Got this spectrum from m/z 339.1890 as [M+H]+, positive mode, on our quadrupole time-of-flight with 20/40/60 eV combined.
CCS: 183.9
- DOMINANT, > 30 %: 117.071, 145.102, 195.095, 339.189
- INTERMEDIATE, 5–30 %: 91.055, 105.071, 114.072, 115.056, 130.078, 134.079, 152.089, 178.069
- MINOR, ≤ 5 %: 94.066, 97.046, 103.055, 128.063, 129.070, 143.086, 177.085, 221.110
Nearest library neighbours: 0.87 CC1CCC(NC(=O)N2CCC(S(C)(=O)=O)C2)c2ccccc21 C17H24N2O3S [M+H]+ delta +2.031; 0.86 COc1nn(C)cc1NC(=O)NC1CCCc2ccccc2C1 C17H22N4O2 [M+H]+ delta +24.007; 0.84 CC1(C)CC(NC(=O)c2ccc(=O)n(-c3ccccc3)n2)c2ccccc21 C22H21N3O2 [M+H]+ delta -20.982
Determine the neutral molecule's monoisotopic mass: 338.1806
Predicted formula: C18H24F2N2O2
Key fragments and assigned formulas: 195.095 C7H13F2N2O2+, 117.071 C6H10FO+, 91.055 C4H8FO+
Resolved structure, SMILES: CC(NC(=O)N1CCC(O)(C(F)F)CC1)c1cccc(C2CC2)c1
